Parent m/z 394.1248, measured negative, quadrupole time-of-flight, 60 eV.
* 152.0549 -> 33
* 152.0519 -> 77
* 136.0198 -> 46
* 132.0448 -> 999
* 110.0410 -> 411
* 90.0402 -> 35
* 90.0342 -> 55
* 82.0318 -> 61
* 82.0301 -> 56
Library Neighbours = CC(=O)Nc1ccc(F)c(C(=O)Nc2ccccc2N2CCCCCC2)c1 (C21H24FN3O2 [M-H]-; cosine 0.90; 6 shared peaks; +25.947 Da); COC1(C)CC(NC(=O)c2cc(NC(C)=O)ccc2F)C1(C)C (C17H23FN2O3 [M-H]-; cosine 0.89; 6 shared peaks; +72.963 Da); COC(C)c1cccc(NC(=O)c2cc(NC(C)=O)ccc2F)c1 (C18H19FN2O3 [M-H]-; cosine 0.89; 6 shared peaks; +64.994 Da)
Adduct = [M+HCOO]-
Neutral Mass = 349.1260
Candidate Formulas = C8H22F2N7O2PS (+1.3 ppm), C17H20FN3O2S (+1.6 ppm), C10H25Cl2N5O4 (-5.0 ppm), C13H20FN3O7 (-5.5 ppm), C10H23ClF2N5O2P (+5.7 ppm); 77 CHNOPSFCl formulas within 10 ppm
Formula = C17H20FN3O2S
Smiles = CC(=O)Nc1ccc(F)c(C(=O)NC(C)c2csc(C(C)C)n2)c1
